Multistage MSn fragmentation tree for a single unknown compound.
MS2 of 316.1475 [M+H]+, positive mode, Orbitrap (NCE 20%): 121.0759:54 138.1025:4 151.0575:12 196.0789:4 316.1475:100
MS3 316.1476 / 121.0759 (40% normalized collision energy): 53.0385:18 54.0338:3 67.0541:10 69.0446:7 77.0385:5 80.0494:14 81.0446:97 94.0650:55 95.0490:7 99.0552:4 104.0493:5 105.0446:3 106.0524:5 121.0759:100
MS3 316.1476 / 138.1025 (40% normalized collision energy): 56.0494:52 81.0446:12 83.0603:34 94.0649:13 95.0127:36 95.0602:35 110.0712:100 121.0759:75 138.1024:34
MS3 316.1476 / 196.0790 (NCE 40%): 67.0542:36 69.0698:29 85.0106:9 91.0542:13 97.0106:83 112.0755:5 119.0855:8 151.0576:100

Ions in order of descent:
C17H22N3OS+, minus C10H13NOS gives C7H9N2+
C17H22N3OS+, minus C10H10OS gives C7H12N3+
C17H22N3OS+, minus C7H8N2 gives C10H14NOS+
Neutral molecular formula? C17H21N3OS. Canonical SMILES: O=C(NC1CCn2nccc2C1)C1(c2cccs2)CCCC1.
